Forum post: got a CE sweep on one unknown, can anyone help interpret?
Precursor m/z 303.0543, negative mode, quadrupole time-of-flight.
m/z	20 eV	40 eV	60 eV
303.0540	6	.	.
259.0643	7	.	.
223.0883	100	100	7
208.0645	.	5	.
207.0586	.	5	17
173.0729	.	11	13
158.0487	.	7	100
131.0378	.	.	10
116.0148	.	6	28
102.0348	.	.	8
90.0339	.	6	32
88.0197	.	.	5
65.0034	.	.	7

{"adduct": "[M-H]-", "formula": "C15H13ClN2O3", "smiles": "CNc1ccccc1C(=O)Nc1ccc(Cl)c(C(=O)O)c1"}
